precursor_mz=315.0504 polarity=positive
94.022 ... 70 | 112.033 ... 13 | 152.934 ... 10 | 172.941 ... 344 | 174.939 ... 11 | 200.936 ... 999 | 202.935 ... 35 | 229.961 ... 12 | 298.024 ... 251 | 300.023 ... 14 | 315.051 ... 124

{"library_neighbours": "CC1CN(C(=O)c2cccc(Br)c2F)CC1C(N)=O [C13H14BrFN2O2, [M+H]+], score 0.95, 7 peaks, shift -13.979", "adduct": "[M+H]+", "formula": "C13H16BrFN2O", "precursor_ion": "C13H17BrFN2O+", "fragments": "298.024 C13H14BrFNO+; 200.936 C7H3BrFO+; 172.941 C6H3BrF+", "groups": "amide, primary amine, benzene ring, piperidine, aryl fluoride, aryl bromide", "smiles": "C1(C)CC(N)CCN1C(=O)c1cc(F)ccc1Br", "instrument": "Bruker timsTOF Pro 2", "collision_energy": "stepped 20/40/60 eV", "ccs": "156.9"}
